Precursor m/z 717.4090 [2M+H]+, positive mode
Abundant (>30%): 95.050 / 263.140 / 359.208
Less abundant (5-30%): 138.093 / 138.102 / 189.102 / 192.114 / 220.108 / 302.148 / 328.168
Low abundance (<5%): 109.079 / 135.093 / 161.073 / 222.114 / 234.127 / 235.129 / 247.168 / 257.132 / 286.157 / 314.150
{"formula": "C19H26N4O3", "precursor_ion": "C38H53N8O6+", "fragments": "359.208 C19H27N4O3+; 263.140 C14H19N2O3+; 220.108 C11H14N3O2+; 138.093 C8H12NO+; 95.050 C6H7O+", "groups": "amide, lactam, furan, pyrazole", "smiles": "CCN(Cc1occc1C)C(=O)C1CC(=O)N(C)C1c1cnn(C)c1C", "instrument": "Bruker timsTOF Pro 2", "collision_energy": "20/40/60 eV combined", "ccs": "277.0"}
